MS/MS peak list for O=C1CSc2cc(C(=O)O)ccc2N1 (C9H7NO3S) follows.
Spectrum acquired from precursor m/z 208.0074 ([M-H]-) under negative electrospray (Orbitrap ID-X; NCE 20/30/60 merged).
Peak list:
high (> 30 %) | 140.017	164.017
mid (5–30 %) | 94.996	208.006
low (≤ 5 %) | 41.998	76.019	122.006	136.022	138.001
